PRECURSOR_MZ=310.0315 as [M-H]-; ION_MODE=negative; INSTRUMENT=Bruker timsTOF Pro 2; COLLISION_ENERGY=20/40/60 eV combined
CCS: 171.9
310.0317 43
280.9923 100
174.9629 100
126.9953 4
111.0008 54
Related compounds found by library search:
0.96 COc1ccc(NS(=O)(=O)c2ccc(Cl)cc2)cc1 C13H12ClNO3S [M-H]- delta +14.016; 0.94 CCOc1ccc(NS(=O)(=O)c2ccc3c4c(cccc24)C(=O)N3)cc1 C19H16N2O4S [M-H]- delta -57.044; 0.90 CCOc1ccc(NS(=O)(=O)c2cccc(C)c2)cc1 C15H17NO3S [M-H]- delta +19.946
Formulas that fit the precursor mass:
C14H14ClNO3S (+1.6 ppm), C9H14NO9P (-5.9 ppm), C11H9F4NO5 (-9.4 ppm); 75 CHNOPSFCl formulas within 10 ppm
Which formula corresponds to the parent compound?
C14H14ClNO3S
Enter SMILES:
CCOc1ccc(NS(=O)(=O)c2ccc(Cl)cc2)cc1
